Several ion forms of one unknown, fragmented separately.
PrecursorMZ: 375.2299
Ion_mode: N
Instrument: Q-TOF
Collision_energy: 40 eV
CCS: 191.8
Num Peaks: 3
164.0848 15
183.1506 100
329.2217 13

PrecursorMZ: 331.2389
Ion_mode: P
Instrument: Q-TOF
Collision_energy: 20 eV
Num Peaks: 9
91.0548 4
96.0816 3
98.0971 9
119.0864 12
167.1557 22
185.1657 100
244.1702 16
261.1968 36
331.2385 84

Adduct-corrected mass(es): 330.2317 from 375.2299 as [M+HCOO]-, 330.2316 from 331.2389 as [M+H]+.
Question: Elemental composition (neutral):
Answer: C20H30N2O2
Question: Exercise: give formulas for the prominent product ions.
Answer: from the [M+HCOO]- precursor, 329.2217 C20H29N2O2-, 183.1506 C10H19N2O-
Question: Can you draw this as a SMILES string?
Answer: CCCC(=O)NCC1CCCN(C(=O)C(CC)c2ccccc2)C1
